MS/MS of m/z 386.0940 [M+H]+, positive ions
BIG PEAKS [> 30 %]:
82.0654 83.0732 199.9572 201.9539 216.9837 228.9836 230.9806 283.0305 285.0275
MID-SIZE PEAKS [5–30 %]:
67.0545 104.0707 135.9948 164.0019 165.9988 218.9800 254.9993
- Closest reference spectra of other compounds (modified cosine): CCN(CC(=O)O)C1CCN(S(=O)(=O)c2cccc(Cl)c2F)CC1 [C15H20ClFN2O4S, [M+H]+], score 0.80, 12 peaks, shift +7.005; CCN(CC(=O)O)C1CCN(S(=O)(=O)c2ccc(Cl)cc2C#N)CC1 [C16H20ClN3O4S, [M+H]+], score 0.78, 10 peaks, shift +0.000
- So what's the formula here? C16H20ClN3O4S
- Fragmentation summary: 283.0305 C12H12ClN2O2S+, 254.9993 C10H8ClN2O2S+, 228.9836 C8H6ClN2O2S+, 199.9572 C7H3ClNO2S+, 135.9948 C7H3ClN+, 104.0707 C4H10NO2+, 83.0732 C5H9N+, 82.0654 C5H8N+
- Structural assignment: CCN(CC(=O)O)C1CCN(S(=O)(=O)c2cc(Cl)ccc2C#N)CC1
- Instrument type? Bruker timsTOF Pro 2
- CE: 40 eV
- Collision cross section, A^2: 188.6
